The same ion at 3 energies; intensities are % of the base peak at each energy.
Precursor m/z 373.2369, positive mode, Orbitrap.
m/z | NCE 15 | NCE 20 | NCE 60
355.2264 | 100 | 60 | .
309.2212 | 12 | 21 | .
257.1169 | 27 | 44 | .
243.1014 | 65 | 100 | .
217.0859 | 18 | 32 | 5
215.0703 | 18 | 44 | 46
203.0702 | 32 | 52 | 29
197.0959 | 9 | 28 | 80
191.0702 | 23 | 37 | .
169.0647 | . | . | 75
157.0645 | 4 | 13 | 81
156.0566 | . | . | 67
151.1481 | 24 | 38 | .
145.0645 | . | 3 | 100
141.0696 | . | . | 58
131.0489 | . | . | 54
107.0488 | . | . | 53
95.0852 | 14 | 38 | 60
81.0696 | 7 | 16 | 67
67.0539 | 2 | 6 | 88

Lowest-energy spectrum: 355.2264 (C23H31O3+) on top. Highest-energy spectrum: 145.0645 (C10H9O+) on top.
Adduct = [M+H-H2O]+
Fragments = 355.2264 C23H31O3+, 309.2212 C22H29O+, 257.1169 C16H17O3+, 243.1014 C15H15O3+, 217.0859 C13H13O3+, 215.0703 C13H11O3+, 203.0702 C12H11O3+, 197.0959 C14H13O+
Formula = C23H34O5
Name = Treprostinil
Smiles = C12Cc3cccc(OCC(=O)O)c3CC1CC(O)C2CCC(O)CCCCC
